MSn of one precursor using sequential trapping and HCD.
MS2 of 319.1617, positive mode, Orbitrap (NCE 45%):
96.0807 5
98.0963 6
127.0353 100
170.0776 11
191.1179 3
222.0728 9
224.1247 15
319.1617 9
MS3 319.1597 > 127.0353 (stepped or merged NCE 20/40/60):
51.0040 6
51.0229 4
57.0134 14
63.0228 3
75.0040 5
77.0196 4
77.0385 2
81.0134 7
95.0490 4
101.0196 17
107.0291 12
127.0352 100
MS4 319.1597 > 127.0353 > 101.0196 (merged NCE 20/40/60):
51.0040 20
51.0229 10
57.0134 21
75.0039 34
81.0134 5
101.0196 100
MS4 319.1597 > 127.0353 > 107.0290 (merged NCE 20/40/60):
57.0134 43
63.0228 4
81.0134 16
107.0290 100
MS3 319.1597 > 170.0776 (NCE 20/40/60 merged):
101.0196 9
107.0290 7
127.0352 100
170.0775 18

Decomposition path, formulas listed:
C18H21F2N2O+ -(C11H16N2O)-> C7H5F2+ -(C2H2)-> C5H3F2+
C18H21F2N2O+ -(C11H16N2O)-> C7H5F2+ -(FH)-> C7H4F+
C18H21F2N2O+ -(C9H11NO)-> C9H10F2N+
1. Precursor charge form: [M+H]+
2. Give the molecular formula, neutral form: C18H20F2N2O
3. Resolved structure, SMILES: Fc1cccc(F)c1CN1CCCC(COc2ccncc2)C1
